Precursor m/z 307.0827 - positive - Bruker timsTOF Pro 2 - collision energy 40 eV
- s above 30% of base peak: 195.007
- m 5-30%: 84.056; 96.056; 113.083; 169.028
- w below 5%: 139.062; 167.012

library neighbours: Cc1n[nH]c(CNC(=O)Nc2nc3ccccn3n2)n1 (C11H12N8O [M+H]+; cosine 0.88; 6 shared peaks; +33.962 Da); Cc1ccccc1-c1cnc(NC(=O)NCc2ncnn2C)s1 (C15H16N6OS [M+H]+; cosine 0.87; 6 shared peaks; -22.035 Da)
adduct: [M+H]+
formula: C11H11ClN8O
precursor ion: C11H12ClN8O+
smiles: c1(Cl)ccn2nc(NC(=O)NCc3nncn3C)nc2c1
